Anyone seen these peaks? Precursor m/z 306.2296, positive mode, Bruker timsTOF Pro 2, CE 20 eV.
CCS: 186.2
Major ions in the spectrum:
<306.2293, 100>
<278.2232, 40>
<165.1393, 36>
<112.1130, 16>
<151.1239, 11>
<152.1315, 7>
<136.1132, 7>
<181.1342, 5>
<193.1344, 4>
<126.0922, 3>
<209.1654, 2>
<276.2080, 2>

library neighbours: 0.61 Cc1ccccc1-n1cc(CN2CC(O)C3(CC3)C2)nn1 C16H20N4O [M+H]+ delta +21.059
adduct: [M+H]+
candidate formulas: C16H27N5O (+2.5 ppm), C14H32N3O2P (-2.9 ppm), C15H32ClN3O (-3.5 ppm); 7 CHNOPSFCl formulas within 10 ppm
formula: C16H27N5O
fragments: 126.0922 C7H12NO+; 112.1130 C7H14N+
groups: amide; tertiary amine; piperidine
smiles: CC1CCN(Cc2cn(CC(=O)NCC3CCC3)nn2)CC1
